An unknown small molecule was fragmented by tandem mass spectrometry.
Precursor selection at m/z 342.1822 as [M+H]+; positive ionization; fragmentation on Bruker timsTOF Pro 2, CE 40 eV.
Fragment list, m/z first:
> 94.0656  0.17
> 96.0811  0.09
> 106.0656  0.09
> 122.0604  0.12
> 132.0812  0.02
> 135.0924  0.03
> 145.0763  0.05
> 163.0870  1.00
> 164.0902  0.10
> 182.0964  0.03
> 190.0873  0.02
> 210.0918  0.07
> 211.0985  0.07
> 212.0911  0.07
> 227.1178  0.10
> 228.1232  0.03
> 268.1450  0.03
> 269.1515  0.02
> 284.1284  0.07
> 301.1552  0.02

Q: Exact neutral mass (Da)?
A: 341.1739
Q: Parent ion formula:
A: C19H24N3O3+
Q: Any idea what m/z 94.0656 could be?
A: C6H8N+
Q: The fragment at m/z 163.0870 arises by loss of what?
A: C10H13NO2
Q: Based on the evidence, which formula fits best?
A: C19H23N3O3
Q: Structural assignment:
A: Cc1ncc(C(=O)Nc2ccc(CC(C)C(=O)O)cc2)c(C(C)C)n1
Q: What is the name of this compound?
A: 2-methyl-3-{4-[2-methyl-4-(propan-2-yl)pyrimidine-5-amido]phenyl}propanoic acid
